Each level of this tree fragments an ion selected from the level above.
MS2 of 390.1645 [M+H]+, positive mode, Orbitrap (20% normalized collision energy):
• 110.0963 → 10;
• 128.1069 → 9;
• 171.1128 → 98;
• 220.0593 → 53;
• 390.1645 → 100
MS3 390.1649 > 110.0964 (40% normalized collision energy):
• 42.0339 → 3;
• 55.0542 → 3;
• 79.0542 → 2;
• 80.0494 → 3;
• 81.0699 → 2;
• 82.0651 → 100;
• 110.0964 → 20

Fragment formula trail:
C20H25FN3O2S+ -(C13H13FN2O2S)-> C7H12N+
{"formula": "C20H24FN3O2S", "name": "Ibiglustat", "smiles": "Fc1ccc(-c2nc(C(C)(C)NC(=O)OC3CN4CCC3CC4)cs2)cc1"}
